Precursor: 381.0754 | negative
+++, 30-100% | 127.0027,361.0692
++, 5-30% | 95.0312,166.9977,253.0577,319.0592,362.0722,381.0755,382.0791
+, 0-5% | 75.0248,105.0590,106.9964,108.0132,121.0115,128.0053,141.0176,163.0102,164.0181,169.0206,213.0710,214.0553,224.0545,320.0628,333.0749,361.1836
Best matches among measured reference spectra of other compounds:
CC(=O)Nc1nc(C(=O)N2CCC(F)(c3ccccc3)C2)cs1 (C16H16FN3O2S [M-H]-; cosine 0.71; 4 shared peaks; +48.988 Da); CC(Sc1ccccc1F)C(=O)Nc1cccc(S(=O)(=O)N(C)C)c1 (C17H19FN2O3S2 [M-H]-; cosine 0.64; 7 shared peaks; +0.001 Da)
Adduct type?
[M-H]-
Top-ranked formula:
C17H19FN2O3S2
Annotated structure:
Cc1ccc(NC(=O)CSc2ccccc2F)cc1S(=O)(=O)N(C)C
Which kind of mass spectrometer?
Bruker timsTOF Pro 2
Energy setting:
stepped 20/40/60 eV
CCS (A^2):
188.1
